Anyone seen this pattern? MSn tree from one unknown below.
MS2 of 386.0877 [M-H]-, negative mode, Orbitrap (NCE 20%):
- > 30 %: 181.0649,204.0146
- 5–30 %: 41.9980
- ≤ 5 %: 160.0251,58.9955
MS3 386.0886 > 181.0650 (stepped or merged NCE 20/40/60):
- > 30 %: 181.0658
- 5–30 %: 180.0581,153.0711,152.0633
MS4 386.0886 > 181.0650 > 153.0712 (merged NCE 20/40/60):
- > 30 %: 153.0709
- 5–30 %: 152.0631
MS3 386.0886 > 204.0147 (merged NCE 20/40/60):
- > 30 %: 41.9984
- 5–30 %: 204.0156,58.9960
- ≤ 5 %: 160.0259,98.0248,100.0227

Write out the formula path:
C20H20NO3S2- -(C7H11NO2S2)-> C13H9O- -(CO)-> C12H9-
C20H20NO3S2- -(C13H10O)-> C7H10NO2S2-
Composition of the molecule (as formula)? C20H21NO3S2. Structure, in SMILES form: c12ccccc1Oc1ccccc1C2C(=O)NCC1(O)CSCCSC1.
